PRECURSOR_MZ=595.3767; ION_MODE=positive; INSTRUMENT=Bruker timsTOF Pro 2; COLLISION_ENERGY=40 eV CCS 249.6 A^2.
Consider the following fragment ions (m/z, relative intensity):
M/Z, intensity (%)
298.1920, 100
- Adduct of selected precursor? [2M+H]+
- Elemental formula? C18H23N3O
- Which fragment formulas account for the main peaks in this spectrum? 298.1920 C18H24N3O+
